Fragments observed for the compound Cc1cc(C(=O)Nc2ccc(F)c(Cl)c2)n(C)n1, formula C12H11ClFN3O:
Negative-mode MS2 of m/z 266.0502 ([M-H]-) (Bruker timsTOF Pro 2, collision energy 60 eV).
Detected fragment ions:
86.0030 : 81
95.0614 : 19
106.0089 : 11
113.9976 : 100
134.0050 : 3
